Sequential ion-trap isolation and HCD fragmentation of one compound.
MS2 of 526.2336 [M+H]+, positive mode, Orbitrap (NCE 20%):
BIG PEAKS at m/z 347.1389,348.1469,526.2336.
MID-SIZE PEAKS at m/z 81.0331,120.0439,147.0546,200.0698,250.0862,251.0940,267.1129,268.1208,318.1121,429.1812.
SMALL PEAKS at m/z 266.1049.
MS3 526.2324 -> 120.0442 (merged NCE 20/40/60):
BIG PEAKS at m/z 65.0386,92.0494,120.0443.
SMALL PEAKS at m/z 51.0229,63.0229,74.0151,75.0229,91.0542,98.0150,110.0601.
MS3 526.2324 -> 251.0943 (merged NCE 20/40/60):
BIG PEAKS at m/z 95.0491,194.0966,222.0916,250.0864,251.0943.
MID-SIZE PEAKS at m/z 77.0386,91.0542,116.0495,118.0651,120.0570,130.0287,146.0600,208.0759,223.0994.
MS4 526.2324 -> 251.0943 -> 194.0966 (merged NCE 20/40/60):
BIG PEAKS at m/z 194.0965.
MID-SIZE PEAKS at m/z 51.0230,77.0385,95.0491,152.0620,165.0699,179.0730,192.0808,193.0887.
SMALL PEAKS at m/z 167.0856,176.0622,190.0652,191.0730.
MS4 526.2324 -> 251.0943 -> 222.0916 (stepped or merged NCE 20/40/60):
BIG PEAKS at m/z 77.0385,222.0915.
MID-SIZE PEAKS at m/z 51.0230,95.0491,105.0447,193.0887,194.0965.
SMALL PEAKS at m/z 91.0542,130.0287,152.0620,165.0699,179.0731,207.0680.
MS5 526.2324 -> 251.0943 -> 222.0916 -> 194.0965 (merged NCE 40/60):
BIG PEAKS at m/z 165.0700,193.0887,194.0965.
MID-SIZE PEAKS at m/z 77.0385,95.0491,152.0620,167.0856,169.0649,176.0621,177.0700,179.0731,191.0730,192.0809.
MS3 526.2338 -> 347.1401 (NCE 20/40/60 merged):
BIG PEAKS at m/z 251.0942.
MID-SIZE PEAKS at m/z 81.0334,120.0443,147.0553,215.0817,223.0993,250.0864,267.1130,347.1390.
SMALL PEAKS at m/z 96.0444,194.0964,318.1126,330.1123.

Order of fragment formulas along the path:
C31H32N3O5+ -(C24H26N2O4)-> C7H6NO+
C31H32N3O5+ -(C15H19N2O3)-> C16H13NO2+ -(C2HO2)-> C14H12N+
C31H32N3O5+ -(C15H19N2O3)-> C16H13NO2+ -(CHO)-> C15H12NO+ -(CO)-> C14H12N+
C31H32N3O5+ -(C10H13NO2)-> C21H19N2O3+
Formula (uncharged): C31H31N3O5. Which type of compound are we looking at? Benzodiazines. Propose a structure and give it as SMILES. C1(=O)c2ccccc2NC(c2ccc(OC)c(COc3c(C)cc(NC(C)=O)cc3C)c2)N1Cc1ccco1.
